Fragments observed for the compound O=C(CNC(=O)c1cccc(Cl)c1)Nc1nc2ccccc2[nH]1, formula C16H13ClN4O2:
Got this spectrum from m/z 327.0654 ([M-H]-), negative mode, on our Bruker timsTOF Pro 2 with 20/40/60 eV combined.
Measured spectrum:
strong (>30%): 132.057 194.002 327.066
medium (5-30%): 150.011
weak (<5%): 158.036 172.052
